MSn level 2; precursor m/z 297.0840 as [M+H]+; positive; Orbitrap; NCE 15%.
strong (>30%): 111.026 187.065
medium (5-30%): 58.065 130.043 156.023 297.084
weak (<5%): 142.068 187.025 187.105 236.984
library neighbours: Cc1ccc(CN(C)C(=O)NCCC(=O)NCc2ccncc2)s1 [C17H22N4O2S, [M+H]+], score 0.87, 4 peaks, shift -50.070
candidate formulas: C12H16N4OS2 (+0.6 ppm), C9H12ClF3N6 (+1.1 ppm), C17H10F2N2O (+2.0 ppm), C9H17FN4O2S2 (-3.3 ppm), C7H8F4N8O (+3.4 ppm); 25 CHNOPSFCl formulas within 5 ppm
formula: C12H16N4OS2
smiles: CCc1nnc(NC(=O)N(C)C(C)c2cccs2)s1
